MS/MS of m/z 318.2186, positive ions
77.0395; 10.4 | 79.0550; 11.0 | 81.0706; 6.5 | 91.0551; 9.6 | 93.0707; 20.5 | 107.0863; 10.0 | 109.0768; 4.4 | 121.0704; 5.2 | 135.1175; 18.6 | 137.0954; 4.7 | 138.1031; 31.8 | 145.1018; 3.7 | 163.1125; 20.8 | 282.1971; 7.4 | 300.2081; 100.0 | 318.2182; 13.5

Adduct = [M+H]+
Neutral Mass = 317.2103
Formula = C18H27N3O2
Fragments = 300.2081 C18H26N3O+; 163.1125 C11H15O+; 138.1031 C7H12N3+; 135.1175 C10H15+; 93.0707 C7H9+
Neutral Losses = H2O (water) to 300.2081
Groups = amide, alcohol, pyrimidine
Smiles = Cc1cc(CNC(=O)C2CC(O)(C3CCCCC3)C2)nc(C)n1
Instrument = Bruker timsTOF Pro 2
Collision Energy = 20/40/60 eV combined
Ccs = 185.0
